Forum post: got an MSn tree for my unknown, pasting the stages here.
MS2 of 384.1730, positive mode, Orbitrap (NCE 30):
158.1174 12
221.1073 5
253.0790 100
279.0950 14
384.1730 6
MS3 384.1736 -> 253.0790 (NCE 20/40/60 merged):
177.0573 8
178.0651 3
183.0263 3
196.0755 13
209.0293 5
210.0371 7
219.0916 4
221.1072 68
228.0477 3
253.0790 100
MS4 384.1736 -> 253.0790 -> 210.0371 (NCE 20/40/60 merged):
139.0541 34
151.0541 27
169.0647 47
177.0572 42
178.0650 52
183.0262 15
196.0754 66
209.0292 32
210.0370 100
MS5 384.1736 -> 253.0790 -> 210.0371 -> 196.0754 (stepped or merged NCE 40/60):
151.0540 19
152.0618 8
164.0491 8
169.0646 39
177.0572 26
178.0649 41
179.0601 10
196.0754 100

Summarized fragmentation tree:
C21H26N3O2S+ -(C6H13NO2)-> C15H13N2S+ -(C2H5N)-> C13H8NS+
Question: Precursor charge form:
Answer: [M+H]+
Question: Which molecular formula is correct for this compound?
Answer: C21H25N3O2S
Question: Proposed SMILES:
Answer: c1ccc2c(c1)Sc1ccccc1C(N1CCN(CCOCCO)CC1)=N2
Question: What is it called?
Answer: quetiapine
